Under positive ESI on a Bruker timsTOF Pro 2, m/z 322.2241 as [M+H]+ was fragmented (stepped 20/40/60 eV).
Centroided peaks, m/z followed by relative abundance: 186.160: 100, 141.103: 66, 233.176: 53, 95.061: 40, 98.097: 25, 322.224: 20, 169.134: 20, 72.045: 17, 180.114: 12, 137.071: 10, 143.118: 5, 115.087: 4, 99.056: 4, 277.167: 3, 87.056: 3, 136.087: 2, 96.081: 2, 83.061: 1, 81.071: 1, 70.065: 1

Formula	C16H27N5O2
Smiles	CN(C)C(=O)N1CCN(C(=O)CCc2cnn(C)c2)C(C)(C)C1
